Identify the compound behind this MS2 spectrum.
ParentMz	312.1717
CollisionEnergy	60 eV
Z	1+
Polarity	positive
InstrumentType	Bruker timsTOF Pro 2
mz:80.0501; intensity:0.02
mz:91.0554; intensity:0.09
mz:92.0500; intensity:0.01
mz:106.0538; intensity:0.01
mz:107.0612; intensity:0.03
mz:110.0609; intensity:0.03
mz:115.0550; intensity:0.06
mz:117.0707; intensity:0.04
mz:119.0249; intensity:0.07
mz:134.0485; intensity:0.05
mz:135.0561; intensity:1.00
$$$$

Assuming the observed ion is [M+H]+, M is 312.1717 - 1.0073 = 311.1644 Da.
At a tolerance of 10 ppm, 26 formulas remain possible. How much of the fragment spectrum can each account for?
C15H22FN3O3 -0.3 ppm, 93%
C16H26NO3P -2.0 ppm, 18%
C18H21N3O2 +3.4 ppm, 93%
C15H25N3O2S -7.5 ppm, 93%
C11H18FN9O +8.3 ppm, 93%
Candidate C18H21N3O2 preferred (+3.4 ppm, RDBE 10); candidates such as C15H22FN3O3 achieve the same coverage only with more heteroatom kinds.
Proposed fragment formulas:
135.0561 C7H7N2O+, loss of C11H15NO
134.0485 C7H6N2O+, loss of C11H16NO
119.0249 C6H3N2O+, loss of C12H19NO
115.0550 C9H7+, loss of C9H15N3O2
91.0554 C7H7+, loss of C11H15N3O2; benzyl/tropylium
Annotation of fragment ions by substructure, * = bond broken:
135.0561 *C(=O)Nc1ccnc(C)c1
134.0485 *C(=O)Nc1ccnc(C)c1
119.0249 *C(=O)Nc1ccnc(*)c1
115.0550 *CC(*)Cc1ccccc1
Identified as Cc1cc(NC(=O)N2CCOC(Cc3ccccc3)C2)ccn1 (molecular formula C18H21N3O2).
